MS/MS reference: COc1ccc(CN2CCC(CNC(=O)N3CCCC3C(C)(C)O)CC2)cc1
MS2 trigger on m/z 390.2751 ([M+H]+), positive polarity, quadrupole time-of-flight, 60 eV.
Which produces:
(77.039,58) = C6H5+|(78.047,44) = C6H6+|(91.055,66) = C7H7+|(112.113,20) = C7H14N+|(121.066,1000) = C8H9O+
CCS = 198.3
